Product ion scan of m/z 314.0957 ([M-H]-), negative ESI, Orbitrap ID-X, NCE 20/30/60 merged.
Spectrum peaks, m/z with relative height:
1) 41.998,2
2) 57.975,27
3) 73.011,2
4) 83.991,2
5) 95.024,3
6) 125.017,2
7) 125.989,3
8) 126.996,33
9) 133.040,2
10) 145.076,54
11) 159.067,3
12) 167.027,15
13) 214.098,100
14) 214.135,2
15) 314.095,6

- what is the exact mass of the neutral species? 315.1041
- Elemental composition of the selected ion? C16H16N3O2S-
- What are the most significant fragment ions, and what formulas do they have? 167.027 C7H7N2OS-, 126.996 C4H3N2OS-, 125.989 C4H2N2OS-
- Formula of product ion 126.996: C4H3N2OS-
- To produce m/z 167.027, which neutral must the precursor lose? C9H9NO
- Predicted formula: C16H17N3O2S
- Sum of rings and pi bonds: 10
- Functional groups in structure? amide; thioether; benzene ring; pyrimidine
- What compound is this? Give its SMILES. C1Sc2nccc(=O)n2C1CC(=O)Nc1c(C)cccc1C
